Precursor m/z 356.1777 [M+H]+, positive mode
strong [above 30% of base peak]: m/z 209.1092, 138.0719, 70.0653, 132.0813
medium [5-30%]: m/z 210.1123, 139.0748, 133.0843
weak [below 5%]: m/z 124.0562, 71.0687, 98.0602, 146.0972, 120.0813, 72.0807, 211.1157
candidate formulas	C14H28Cl2FN5 (-0.4 ppm), C20H22FN3O2 (+2.3 ppm), C10H20F3N9O2 (+3.4 ppm), C25H22FN (-9.0 ppm); 48 CHNOPSFCl formulas within 10 ppm
formula	C20H22FN3O2
fragments	209.1092 C11H14FN2O+; 132.0813 C9H10N+; 70.0653 C4H8N+
smiles	CC(C(=O)N1CCc2ccccc21)N(C)CC(=O)Nc1cccc(F)c1
instrument	Bruker timsTOF Pro 2
collision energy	40 eV
ccs	189.7
